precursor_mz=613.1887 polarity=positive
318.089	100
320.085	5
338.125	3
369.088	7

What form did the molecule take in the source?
[2M+Na]+
MolecularFormula:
C13H17N3O3S
Structure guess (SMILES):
CC(C)N(C)C(=O)c1cc2c(=O)n(C)c(=O)n(C)c2s1
Proposed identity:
N,1,3-trimethyl-2,4-dioxo-N-(propan-2-yl)-1H,2H,3H,4H-thieno[2,3-d]pyrimidine-6-carboxamide
Instrument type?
Bruker timsTOF Pro 2
Collision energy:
20 eV
Collision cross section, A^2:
235.8
